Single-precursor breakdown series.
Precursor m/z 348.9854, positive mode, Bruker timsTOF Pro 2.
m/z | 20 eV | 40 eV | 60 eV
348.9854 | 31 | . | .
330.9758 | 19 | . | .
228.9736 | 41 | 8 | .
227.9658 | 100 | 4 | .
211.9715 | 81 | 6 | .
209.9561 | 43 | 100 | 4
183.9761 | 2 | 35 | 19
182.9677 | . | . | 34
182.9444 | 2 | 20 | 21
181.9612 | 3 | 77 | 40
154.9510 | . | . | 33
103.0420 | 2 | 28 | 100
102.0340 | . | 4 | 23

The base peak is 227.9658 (C8H7BrNO2+) when the collision energy is low and 103.0420 (C7H5N+) when it is high.
What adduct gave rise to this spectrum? [M+H]+
MolecularFormula: C11H13BrN2O4S
Structure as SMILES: Cc1c(Br)cc(NS(=O)(=O)N2CCC2)cc1C(=O)O
Compound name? 5-[(azetidine-1-sulfonyl)amino]-3-bromo-2-methylbenzoic acid
